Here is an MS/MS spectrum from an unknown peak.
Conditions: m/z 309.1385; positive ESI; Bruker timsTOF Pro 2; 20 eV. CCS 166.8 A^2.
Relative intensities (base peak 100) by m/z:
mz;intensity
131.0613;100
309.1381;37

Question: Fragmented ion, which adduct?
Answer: [M+H]+
Question: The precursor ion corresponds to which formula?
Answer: C14H21N4O2S+
Question: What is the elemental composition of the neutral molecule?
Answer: C14H20N4O2S
Question: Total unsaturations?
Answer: 7
Question: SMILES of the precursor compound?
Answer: c12[nH]ncc1cccc2CN1CCC(S(=O)(=O)NCC)C1
